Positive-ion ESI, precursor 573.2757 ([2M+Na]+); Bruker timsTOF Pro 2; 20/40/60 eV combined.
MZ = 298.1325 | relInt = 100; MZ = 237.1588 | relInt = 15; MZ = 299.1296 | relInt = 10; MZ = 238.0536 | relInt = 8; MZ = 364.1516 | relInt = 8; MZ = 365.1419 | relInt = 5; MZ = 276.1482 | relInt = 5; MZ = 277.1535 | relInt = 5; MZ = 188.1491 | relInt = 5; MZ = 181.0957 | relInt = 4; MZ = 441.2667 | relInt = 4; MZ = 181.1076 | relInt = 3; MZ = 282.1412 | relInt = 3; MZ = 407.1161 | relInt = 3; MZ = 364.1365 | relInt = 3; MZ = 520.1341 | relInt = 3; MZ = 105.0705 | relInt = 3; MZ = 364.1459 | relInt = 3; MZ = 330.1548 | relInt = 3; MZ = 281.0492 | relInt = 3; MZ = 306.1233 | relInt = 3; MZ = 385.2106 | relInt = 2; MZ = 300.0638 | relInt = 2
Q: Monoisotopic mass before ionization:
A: 275.1434
Q: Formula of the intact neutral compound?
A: C15H18FN3O
Q: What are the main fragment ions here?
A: 298.1325 C15H18FN3NaO+
Q: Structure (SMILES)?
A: Cn1ccnc1CNC(=O)C(C)(C)c1ccccc1F
